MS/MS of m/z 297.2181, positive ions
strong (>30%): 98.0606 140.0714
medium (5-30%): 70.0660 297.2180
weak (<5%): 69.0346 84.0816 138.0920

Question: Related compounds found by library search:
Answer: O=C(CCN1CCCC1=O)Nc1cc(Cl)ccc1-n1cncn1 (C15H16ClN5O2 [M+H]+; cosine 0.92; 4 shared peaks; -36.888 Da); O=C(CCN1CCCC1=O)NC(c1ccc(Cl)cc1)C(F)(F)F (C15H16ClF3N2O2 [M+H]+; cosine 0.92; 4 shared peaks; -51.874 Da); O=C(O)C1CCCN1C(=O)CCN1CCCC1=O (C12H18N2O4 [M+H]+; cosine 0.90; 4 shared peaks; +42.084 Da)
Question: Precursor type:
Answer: [M+H]+
Question: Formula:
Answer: C16H28N2O3
Question: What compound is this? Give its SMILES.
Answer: C(C)(C)COC1CCN(C(=O)CCN2CCCC2=O)CC1
Question: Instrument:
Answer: Bruker timsTOF Pro 2
Question: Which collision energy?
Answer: 20/40/60 eV combined
Question: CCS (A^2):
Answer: 177.5
